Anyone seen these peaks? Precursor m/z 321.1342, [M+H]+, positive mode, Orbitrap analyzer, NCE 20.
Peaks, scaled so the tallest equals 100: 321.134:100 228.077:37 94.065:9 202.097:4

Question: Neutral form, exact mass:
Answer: 320.1273
Question: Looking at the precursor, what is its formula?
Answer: C18H17N4O2+
Question: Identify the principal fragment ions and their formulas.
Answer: 228.077 C12H10N3O2+, 202.097 C11H12N3O+, 94.065 C6H8N+
Question: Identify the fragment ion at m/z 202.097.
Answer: C11H12N3O+
Question: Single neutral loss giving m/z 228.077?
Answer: C6H7N
Question: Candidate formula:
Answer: C18H16N4O2
Question: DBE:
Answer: 13
Question: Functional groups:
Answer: urea, benzene ring
Question: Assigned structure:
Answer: C(=O)(Nc1ccccc1)Nc1cccc(-c2ccc(=O)n(C)n2)c1
